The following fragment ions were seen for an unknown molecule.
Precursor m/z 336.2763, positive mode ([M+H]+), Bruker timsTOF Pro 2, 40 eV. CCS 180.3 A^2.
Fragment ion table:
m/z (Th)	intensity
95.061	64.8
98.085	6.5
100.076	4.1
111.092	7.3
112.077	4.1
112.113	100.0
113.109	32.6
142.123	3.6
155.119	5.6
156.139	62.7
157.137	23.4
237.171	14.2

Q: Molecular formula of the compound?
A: C18H33N5O
Q: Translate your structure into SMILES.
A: C1CC(C)CCN1CC(O)CN1CCN(Cc2nccn2C)CC1
Q: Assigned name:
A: 1-{4-[(1-methyl-1H-imidazol-2-yl)methyl]piperazin-1-yl}-3-(4-methylpiperidin-1-yl)propan-2-ol
